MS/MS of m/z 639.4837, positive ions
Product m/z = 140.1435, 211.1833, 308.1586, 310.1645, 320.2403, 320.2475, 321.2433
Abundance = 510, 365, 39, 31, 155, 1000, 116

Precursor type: [2M+H]+. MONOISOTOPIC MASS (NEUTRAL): 319.2372. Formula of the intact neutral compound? C17H29N5O. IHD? 6. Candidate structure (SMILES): CC(C)C(C(=O)NCCn1cnnc1C1CC1)N1CCCCC1. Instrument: Bruker timsTOF Pro 2. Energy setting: 40 eV.
